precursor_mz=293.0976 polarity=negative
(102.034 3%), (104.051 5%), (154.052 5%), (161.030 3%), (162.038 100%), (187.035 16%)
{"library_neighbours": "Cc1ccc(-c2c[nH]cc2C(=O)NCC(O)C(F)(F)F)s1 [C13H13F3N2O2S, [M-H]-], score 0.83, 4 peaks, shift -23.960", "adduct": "[M-H]-", "candidate_formulas": "C14H18N2O3S (+3.6 ppm), C14H18F4S (-5.6 ppm), C7H18F3N4O3P (-6.8 ppm), C9H16F2N6OS (-8.7 ppm); 38 CHNOPSFCl formulas within 10 ppm", "formula": "C14H18N2O3S", "smiles": "COCC(CO)NC(=O)c1c[nH]cc1-c1ccc(C)s1", "instrument": "Bruker timsTOF Pro 2", "collision_energy": "40 eV", "ccs": "170.2"}
